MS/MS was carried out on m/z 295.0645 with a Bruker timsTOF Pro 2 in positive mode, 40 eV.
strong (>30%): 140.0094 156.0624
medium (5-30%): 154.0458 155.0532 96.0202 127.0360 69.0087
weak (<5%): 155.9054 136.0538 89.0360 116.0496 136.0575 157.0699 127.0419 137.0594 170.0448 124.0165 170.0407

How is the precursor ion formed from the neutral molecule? [M+H]+. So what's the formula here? C12H8F2N4O3. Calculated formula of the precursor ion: C12H9F2N4O3+. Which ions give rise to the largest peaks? 156.0624 C8H8F2N+, 154.0458 C8H6F2N+, 140.0094 C4H2N3O3+, 127.0360 C7H5F2+. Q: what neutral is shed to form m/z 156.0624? C4HN3O3. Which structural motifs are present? amide, nitro, benzene ring, pyrazole, aryl fluoride. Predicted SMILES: O=C(c1n[nH]cc1[N+](=O)[O-])N1CCc2c(F)cc(F)cc21.
